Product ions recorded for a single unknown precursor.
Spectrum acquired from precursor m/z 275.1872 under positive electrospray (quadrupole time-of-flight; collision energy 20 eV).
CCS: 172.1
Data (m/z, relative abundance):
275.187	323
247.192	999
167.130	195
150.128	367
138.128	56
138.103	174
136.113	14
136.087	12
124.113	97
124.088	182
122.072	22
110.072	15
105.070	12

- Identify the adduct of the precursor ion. [M+H]+
- What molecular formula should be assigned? C15H22N4O
- SMILES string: Cn1cc(N2CCN(CC3CC=CCC3)CC2=O)cn1
